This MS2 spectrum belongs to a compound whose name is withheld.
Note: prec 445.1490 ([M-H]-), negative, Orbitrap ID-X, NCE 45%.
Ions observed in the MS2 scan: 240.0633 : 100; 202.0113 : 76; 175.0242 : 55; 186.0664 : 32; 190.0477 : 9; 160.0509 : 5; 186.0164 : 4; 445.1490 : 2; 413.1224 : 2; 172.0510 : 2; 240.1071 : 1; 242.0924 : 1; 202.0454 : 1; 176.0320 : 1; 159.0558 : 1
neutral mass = 446.1566
precursor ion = C22H20F3N4O3-
fragments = 190.0477 C11H6F2N-, 186.0664 C10H8N3O-, 160.0509 C8H6N3O-
formula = C22H21F3N4O3
rdbe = 13
groups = amide, methoxy, aniline nitrogen, benzene ring, piperidine, furan, trifluoromethyl
smiles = COc1ccc(C(F)(F)F)cc1NC(=O)C1CCCN(c2ccc(-c3ccco3)nn2)C1
